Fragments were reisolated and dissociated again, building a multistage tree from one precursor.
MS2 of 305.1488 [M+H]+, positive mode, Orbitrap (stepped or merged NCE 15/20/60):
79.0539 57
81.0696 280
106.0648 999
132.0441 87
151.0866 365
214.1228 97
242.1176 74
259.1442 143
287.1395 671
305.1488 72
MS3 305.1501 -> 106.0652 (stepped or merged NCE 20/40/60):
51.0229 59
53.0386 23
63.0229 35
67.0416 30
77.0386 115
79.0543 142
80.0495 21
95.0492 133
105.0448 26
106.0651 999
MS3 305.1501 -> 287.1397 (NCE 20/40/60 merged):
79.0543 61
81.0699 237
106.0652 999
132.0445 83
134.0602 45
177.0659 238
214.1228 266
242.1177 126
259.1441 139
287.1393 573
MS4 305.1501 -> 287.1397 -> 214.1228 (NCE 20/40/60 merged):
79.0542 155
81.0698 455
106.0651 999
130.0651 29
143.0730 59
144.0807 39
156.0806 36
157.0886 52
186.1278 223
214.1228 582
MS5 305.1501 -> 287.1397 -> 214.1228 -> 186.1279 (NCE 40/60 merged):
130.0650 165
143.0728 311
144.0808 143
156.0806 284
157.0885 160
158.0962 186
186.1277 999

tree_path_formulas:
C16H21N2O4+ -(C9H13NO4)-> C7H8N+
C16H21N2O4+ -(H2O)-> C16H19N2O3+ -(C2H3NO2)-> C14H16NO+ -(CO)-> C13H16N+
formula: C16H20N2O4
smiles: NC(=O)Cc1ccc(NC(=O)C2CCCC(C(=O)O)C2)cc1
